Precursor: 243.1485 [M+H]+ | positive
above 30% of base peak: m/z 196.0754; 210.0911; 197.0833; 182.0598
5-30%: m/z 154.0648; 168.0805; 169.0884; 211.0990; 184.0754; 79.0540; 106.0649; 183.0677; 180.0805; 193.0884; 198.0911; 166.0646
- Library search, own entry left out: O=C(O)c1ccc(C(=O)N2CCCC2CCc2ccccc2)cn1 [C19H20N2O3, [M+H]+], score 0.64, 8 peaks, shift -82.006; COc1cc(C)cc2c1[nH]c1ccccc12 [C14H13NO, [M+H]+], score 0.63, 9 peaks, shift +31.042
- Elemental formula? C15H18N2O
- Lost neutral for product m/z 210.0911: CH7N
- Identify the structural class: Quinolones and derivatives
- State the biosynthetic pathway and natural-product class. Alkaloids; Pseudoalkaloids
- SMILES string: CC=C1C2C=C(C)CC1(N)c1ccc(=O)[nH]c1C2
- What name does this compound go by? Huperzine A
- Reported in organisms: Huperzia serrata, Phlegmariurus varius, Huperzia selago, Phlegmariurus yunnanensis, among others
- Instrument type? Orbitrap ID-X
- Which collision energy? NCE 60%
